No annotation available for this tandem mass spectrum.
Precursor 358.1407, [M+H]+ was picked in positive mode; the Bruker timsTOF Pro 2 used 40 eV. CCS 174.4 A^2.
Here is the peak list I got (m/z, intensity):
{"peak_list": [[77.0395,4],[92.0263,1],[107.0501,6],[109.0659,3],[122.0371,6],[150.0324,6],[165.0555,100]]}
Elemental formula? C18H19N3O5. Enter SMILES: COc1ccc(OC)c(C(=O)N2CC3CC2C3c2ocnc2C(N)=O)c1.
